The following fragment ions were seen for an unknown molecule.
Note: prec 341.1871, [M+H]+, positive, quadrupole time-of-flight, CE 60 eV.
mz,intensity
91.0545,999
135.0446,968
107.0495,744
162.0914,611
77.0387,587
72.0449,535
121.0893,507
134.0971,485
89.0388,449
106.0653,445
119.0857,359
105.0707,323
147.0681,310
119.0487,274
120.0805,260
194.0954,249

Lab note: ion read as [M+H]+, so M = 341.1871 - 1.0073 = 340.1798 Da.
Even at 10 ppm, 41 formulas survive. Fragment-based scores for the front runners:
C17H25FN2O4 0.0 ppm, 100%
C13H24N8OS +1.3 ppm, 100%
C20H24N2O3 +3.3 ppm, 100%
C13H21FN8O2 +7.9 ppm, 100%
Parsimony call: C20H24N2O3 (+3.3 ppm, RDBE 10) beats C17H25FN2O4, which covers the fragments equally but needs more heteroatom kinds.
The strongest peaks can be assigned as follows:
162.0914 C10H12NO+, loss of C10H13NO2
135.0446 C8H7O2+, loss of C12H18N2O
107.0495 C7H7O+, loss of C13H18N2O2
91.0545 C7H7+, loss of C13H18N2O3
77.0387 C6H5+, loss of C14H20N2O3; phenyl
Annotated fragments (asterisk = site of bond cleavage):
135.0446 *Oc1cc(C(*)=O)ccc1C
107.0495 *Oc1cc(*)ccc1C
Matched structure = 3-{[(3,5-dimethylphenyl)carbamoyl]methoxy}-N,N,4-trimethylbenzamide, C20H24N2O3, Cc1ccc(C(=O)N(C)C)cc1OCC(=O)Nc1cc(C)cc(C)c1
